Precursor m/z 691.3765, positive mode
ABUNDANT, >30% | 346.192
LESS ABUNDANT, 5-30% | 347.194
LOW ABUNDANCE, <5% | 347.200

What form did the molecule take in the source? [2M+H]+. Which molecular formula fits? C22H23N3O. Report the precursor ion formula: C44H47N6O2+. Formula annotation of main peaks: 346.192 C22H24N3O+. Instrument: Bruker timsTOF Pro 2. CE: 20 eV. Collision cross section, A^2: 263.2.
